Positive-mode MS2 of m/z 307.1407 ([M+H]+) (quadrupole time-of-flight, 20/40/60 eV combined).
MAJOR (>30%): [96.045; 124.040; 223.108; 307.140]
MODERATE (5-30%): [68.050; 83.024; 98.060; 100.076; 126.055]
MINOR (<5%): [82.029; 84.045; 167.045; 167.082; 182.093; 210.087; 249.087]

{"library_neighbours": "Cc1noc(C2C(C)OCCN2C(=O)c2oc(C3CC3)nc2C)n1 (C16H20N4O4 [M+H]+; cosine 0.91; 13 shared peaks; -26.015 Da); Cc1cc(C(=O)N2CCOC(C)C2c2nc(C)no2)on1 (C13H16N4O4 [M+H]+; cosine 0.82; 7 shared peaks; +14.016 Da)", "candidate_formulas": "C11H19FN4O5 (-1.7 ppm), C7H15F5N8 (-1.8 ppm), C14H18N4O4 (+2.0 ppm), C14H26O3S2 (+3.6 ppm), C9H19ClN8O2 (+4.8 ppm); 28 CHNOPSFCl formulas within 10 ppm", "formula": "C14H18N4O4", "smiles": "Cc1noc(C2C(C)OCCN2C(=O)c2oc(C)nc2C)n1", "name": "(2R,3S)-4-(2,4-dimethyl-1,3-oxazole-5-carbonyl)-2-methyl-3-(3-methyl-1,2,4-oxadiazol-5-yl)morpholine"}
